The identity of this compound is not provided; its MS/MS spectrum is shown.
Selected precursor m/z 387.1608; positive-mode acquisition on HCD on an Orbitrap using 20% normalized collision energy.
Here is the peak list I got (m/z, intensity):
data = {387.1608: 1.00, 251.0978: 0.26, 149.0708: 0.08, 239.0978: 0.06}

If [M+H]+ is correct, the neutral compound is 387.1608 - 1.0073 = 386.1535 Da.
Elemental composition C23H19FN4O (-2.0 ppm, RDBE 16), picked from 55 formulas within 5 ppm.
Main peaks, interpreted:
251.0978 C16H12FN2+, loss of C7H8N2O
239.0978 C15H12FN2+, loss of C8H8N2O
149.0708 C8H9N2O+, loss of C15H11FN2
Fragmentation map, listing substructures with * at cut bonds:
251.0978 *Cc1cn(-c2ccccc2)nc1-c1ccc(F)cc1
239.0978 *c1cn(-c2ccccc2)nc1-c1ccc(F)cc1
149.0708 *CNC(=O)Cc1cccnc1
Hence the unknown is c1cc(-c2nn(-c3ccccc3)cc2CNC(=O)Cc2cccnc2)ccc1F, corresponding to C23H19FN4O.
